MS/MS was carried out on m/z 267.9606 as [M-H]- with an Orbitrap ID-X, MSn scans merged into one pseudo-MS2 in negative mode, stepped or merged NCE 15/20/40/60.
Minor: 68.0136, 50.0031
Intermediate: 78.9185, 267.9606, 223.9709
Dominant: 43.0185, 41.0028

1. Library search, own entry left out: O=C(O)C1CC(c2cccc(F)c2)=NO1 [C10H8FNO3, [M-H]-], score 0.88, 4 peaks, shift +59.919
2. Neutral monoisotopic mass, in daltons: 268.9688
3. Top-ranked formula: C10H8BrNO3
4. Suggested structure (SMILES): O=C(O)C1CC(c2cccc(Br)c2)=NO1
